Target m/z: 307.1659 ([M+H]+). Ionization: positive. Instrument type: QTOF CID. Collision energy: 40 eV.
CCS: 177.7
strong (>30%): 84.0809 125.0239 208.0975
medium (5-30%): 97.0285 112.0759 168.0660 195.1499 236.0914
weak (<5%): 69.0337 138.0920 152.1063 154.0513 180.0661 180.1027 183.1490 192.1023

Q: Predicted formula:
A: C16H22N2O4
Q: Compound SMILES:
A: O=C(NCC1CC1)C1CCCN(Cc2cc(=O)c(O)co2)C1
